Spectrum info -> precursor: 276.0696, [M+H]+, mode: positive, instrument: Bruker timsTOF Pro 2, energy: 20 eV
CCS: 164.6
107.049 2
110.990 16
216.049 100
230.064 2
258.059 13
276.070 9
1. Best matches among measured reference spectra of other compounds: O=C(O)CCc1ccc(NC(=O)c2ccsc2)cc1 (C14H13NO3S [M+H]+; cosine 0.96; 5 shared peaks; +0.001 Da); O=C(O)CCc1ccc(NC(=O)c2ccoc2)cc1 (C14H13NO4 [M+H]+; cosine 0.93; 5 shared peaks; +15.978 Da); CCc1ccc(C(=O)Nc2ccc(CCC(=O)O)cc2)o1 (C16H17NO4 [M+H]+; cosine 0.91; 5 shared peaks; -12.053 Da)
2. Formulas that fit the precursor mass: C8H12F3NO6 (+2.4 ppm), C9H8F3N5O2 (-2.5 ppm), C14H13NO3S (+2.6 ppm), C9H14ClN5OS (+5.7 ppm), C7H10FN7O2S (+8.2 ppm); 33 CHNOPSFCl formulas within 10 ppm
3. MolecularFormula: C14H13NO3S
4. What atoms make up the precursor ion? C14H14NO3S+
5. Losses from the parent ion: H2O (water) to 258.059, C2H4O2 (acetic acid) to 216.049
6. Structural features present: carboxylic acid; amide; benzene ring; thiophene
7. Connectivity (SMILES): O=C(O)CCc1ccc(NC(=O)c2cccs2)cc1
